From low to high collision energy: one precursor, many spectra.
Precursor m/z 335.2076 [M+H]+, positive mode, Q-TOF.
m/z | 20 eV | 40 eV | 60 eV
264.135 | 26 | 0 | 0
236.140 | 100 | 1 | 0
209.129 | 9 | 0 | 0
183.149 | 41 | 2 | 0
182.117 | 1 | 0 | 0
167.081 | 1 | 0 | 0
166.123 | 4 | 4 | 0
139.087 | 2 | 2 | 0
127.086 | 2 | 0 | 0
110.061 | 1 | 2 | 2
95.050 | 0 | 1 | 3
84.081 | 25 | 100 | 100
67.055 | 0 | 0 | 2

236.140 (C12H18N3O2+) is most intense at low collision energy but is overtaken by 84.081 (C5H10N+) at high collision energy.
{"fragments": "264.135 C13H18N3O3+, 236.140 C12H18N3O2+, 183.149 C10H19N2O+, 84.081 C5H10N+", "formula": "C17H26N4O3", "smiles": "CCc1onc(C)c1NC(=O)NC1(C(=O)NCC2CC2)CCCC1"}
